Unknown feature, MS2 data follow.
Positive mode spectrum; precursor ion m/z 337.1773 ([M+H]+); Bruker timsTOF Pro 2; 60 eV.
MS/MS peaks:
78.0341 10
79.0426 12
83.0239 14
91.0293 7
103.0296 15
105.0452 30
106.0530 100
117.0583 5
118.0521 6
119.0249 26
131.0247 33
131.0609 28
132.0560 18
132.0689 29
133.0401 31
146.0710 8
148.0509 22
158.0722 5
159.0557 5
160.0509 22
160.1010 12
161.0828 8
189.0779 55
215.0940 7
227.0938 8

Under [M+H]+, neutral M equals 337.1773 - 1.0073 = 336.1700 Da.
Entry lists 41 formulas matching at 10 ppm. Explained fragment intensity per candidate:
C18H20N6O +0.5 ppm, 97%
C15H21FN6O2 -2.9 ppm, 96%
C16H25N4O2P -4.4 ppm, 96%
C15H24N6OS -9.5 ppm, 96%
Top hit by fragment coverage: C18H20N6O [+0.5 ppm, RDBE 12]
Given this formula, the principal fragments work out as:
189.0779 C9H9N4O+, loss of C9H12N2
132.0689 C8H8N2+, loss of C10H13N4O
131.0247 C7H3N2O+, loss of C11H18N4
106.0530 C6H6N2+, loss of C12H15N4O
105.0452 C6H5N2+, loss of C12H16N4O
Annotation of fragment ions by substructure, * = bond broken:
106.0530 *C(*)Nc1cccnc1
105.0452 *C(*)Nc1cccnc1
Final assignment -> N-{1-[3-(3-methyl-1,2,4-oxadiazol-5-yl)pyridin-2-yl]piperidin-4-yl}pyridin-3-amine, C18H20N6O, Cc1noc(-c2cccnc2N2CCC(Nc3cccnc3)CC2)n1
